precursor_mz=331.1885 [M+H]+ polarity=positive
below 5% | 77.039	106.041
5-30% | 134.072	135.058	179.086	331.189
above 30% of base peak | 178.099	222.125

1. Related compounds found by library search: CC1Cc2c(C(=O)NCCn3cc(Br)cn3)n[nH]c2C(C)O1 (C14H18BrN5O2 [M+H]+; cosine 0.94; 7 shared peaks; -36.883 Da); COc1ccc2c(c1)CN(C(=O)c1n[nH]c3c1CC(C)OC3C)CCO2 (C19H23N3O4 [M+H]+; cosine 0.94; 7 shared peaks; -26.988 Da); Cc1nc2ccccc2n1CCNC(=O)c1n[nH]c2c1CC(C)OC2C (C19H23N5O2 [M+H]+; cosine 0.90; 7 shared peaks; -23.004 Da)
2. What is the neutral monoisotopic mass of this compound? 330.1804
3. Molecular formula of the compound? C16H22N6O2
4. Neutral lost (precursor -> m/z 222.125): C5H7N3
5. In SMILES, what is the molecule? CC1Cc2c(C(=O)NCCn3cnnc3C3CC3)n[nH]c2C(C)O1
6. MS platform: Bruker timsTOF Pro 2
7. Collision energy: 20/40/60 eV combined
8. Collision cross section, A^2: 182.2
